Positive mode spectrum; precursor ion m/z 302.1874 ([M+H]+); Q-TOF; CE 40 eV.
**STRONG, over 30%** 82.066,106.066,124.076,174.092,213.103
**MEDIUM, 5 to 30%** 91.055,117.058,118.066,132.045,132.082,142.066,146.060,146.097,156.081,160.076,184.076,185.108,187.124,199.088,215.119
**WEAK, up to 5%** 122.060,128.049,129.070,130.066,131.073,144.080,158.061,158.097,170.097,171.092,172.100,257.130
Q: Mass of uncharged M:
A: 301.1790
Q: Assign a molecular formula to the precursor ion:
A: C17H24N3O2+
Q: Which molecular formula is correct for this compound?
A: C17H23N3O2
Q: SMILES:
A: CCNCc1ccccc1NC(=O)C(C)c1c(C)noc1C
